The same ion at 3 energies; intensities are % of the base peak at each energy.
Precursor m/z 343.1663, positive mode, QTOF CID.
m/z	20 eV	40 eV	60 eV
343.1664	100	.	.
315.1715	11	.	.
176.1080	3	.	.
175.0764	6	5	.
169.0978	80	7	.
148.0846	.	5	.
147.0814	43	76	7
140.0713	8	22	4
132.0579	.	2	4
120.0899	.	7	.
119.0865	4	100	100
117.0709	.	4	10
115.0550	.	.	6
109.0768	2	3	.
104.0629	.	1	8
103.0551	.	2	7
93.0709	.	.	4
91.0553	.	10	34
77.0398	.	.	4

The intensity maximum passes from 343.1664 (C19H23N2O4+) at low energy to 119.0865 (C9H11+) at high energy.
{"adduct": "[M+H]+", "formula": "C19H22N2O4", "smiles": "COCc1cc(C2CN(C(=O)C3Cc4cc(C)c(C)cc4O3)C2)no1"}
